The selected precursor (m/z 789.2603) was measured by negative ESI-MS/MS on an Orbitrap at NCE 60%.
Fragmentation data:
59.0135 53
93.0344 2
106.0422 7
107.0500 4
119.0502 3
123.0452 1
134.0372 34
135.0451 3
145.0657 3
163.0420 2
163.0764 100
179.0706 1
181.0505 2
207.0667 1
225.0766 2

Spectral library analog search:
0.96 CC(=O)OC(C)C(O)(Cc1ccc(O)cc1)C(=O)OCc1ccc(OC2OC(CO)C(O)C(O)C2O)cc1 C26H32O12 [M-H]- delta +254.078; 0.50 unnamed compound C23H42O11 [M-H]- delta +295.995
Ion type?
[M+HCOO]-
Deduce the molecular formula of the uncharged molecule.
C37H44O16
MS2 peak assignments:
163.0764 C10H11O2-; 134.0372 C8H6O2-; 59.0135 C2H3O2-
Which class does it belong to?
Carbohydrates and carbohydrate conjugates
Predicted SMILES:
C(=O)(OCc1ccc(OC2OC(CO)C(O)C(O)C2O)cc1)C(O)(Cc1ccc(O)cc1)C(C)OC(=O)C(O)(Cc1ccc(O)cc1)C(C)OC(C)=O
